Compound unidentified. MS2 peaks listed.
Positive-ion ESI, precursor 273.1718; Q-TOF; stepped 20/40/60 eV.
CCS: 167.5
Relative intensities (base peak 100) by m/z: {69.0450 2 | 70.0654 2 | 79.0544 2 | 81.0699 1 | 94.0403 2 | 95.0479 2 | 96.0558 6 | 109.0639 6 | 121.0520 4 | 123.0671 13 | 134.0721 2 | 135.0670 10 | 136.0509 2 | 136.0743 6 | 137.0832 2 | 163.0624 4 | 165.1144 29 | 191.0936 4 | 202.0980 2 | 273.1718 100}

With [M+H]+ as the ion type, we get M = 273.1718 - 1.0073 = 272.1645.
Accurate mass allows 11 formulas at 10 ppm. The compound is C15H20N4O (+3.0 ppm, 8 rings plus double bonds).
Peak-by-peak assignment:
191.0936 C9H11N4O+, loss of C6H10
165.1144 C8H13N4+, loss of C7H8O
163.0624 C7H7N4O+, loss of C8H14
135.0670 C6H7N4+, loss of C9H14O
123.0671 C5H7N4+, loss of C10H14O
121.0520 C5H5N4+, loss of C10H16O
109.0639 C7H9O+, loss of C8H12N4
96.0558 C4H6N3+, loss of C11H15NO
Portions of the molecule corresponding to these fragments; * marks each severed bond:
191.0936 *C(=O)Nc1cncnc1N1CCCC1
165.1144 *Nc1cncnc1N1CCCC1
109.0639 *C(=O)CCCCC#C
96.0558 *Nc1cncnc1*
The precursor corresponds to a C15H20N4O species with structure n1cnc(N2CCCC2)c(NC(=O)CCCCC#C)c1.
